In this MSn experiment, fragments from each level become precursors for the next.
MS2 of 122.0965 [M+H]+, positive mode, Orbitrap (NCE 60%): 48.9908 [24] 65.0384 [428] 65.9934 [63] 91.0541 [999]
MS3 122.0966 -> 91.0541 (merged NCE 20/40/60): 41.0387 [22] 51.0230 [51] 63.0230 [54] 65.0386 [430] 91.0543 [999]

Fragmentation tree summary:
C8H12N+ -(CH5N)-> C7H7+
{"formula": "C8H11N", "class": "Benzene and substituted derivatives / Phenylmethylamines", "smiles": "CNCc1ccccc1", "name": "N-methylbenzylamine"}
